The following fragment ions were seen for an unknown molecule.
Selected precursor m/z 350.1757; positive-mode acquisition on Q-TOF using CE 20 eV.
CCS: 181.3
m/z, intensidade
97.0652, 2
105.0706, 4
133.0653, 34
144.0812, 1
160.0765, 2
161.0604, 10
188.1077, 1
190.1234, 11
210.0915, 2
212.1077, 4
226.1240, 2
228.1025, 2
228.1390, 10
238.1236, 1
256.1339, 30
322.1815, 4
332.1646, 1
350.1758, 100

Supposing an [M+H]+ ion, M works out to 350.1757 - 1.0073 = 349.1684 Da.
The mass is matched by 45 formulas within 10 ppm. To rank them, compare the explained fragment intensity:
C22H23NO3 +1.8 ppm, 100%
C13H25FN5O3P +1.5 ppm, 98%
C16H24N5O2P +4.8 ppm, 97%
C15H20FN7O2 +6.2 ppm, 97%
C19H24FNO4 -1.5 ppm, 96%
The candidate C22H23NO3 wins on explained fragment intensity; error +1.8 ppm, RDBE 12.
Fragment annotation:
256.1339 C16H18NO2+, loss of C6H6O
228.1390 C15H18NO+, loss of C7H6O2
212.1077 C14H14NO+, loss of C8H10O2
190.1234 C12H16NO+, loss of C10H8O2
161.0604 C10H9O2+, loss of C12H15NO
133.0653 C9H9O+, loss of C13H15NO2
105.0706 C8H9+, loss of C14H15NO3
Bond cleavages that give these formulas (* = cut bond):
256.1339 *C1(C(=O)N2CC3(CCOCC3)c3ccccc32)CC1
190.1234 *N1CC2(CCOCC2)c2ccccc21
161.0604 *C(=O)C1(Oc2ccccc2)CC1
133.0653 *C1(Oc2ccccc2)CC1
Best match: 1-(1-phenoxycyclopropanecarbonyl)-1,2-dihydrospiro[indole-3,4'-oxane] (C22H23NO3), SMILES O=C(N1CC2(CCOCC2)c2ccccc21)C1(Oc2ccccc2)CC1
